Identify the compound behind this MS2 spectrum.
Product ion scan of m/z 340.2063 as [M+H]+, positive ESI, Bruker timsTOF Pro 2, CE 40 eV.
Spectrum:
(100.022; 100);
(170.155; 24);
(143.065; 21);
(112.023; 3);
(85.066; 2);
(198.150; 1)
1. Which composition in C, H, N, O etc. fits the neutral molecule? C17H29N3O2S
2. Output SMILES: C(C(C)C)C(NC(=O)C(C)(C)C)C(=O)N(C)CCc1nccs1
